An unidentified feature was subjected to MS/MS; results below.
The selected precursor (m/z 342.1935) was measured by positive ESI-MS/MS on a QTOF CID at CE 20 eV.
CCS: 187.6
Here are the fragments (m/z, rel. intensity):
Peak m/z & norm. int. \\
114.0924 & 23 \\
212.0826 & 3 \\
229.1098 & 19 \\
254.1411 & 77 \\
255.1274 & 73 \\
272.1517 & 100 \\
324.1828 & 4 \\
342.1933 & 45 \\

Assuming [M+H]+, what neutral mass results? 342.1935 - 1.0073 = 341.1862 Da.
Mass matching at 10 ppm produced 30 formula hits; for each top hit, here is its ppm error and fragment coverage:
C15H24FN5O3 -0.3 ppm, 100%
C16H28N3O3P -1.8 ppm, 99%
C10H25ClFN9O +2.2 ppm, 100%
C17H28ClN3O2 -2.3 ppm, 99%
C18H23N5O2 +3.1 ppm, 100%
Equal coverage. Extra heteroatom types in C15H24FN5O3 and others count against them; C18H23N5O2 stands (+3.1 ppm, RDBE 10).
Formulas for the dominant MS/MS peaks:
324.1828 C18H22N5O+, loss of water (H2O)
272.1517 C14H18N5O+, loss of C4H6O
254.1411 C14H16N5+, loss of C4H8O2
229.1098 C12H13N4O+, loss of C6H11NO
212.0826 C12H10N3O+, loss of C6H14N2O
114.0924 C6H12NO+, loss of C12H12N4O
Matched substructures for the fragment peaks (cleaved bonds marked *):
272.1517 *NCCNC(=O)c1nc(C2CC2)n(-c2ccccc2)n1
229.1098 *NC(=O)c1nc(C2CC2)n(-c2ccccc2)n1
212.0826 *C(=O)c1nc(C2CC2)n(-c2ccccc2)n1
114.0924 *CCNC(=O)C(C)C
This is N-{2-[(5-cyclopropyl-1-phenyl-1H-1,2,4-triazol-3-yl)formamido]ethyl}-2-methylpropanamide (C18H23N5O2): CC(C)C(=O)NCCNC(=O)c1nc(C2CC2)n(-c2ccccc2)n1
